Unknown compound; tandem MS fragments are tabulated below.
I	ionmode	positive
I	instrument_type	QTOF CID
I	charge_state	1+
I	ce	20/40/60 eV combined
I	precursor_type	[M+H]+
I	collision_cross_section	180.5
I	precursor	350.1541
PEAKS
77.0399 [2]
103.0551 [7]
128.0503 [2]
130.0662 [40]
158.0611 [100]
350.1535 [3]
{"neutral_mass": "349.1460", "precursor_ion": "C17H24N3O3S+", "fragments": "158.0611 C10H8NO+; 130.0662 C9H8N+", "diagnostic_ions": "77.0399 = phenyl", "formula": "C17H23N3O3S", "rdbe": "8", "groups": "amide; sulfonamide; benzene ring; indole; piperidine", "smiles": "Cn1ccc2c(C(=O)NCC3CCN(S(C)(=O)=O)CC3)cccc21"}
